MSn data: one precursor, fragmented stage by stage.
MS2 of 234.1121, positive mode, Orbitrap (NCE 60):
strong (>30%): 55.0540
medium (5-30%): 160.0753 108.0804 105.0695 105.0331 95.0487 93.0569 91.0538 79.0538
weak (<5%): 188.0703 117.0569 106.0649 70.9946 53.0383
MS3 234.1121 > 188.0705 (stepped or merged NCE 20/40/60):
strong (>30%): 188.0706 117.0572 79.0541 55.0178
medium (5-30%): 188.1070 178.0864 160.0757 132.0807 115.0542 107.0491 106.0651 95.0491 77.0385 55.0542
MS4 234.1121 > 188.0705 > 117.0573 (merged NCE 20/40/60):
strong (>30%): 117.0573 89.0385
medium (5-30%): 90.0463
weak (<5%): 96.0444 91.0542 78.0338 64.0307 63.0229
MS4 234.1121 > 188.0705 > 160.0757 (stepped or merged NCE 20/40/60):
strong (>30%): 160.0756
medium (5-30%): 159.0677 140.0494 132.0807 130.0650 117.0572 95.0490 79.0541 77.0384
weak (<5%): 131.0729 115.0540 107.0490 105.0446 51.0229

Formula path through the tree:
C13H16NO3+ -(C2H6O)-> C11H10NO2+ -(C3H3O2)-> C8H7N+
C13H16NO3+ -(C2H6O)-> C11H10NO2+ -(CO)-> C10H10NO+
1. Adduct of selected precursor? [M+H]+
2. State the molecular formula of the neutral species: C13H15NO3
3. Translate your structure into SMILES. Cc1ccc(C(=O)O)cc1NC(=O)C1CCC1
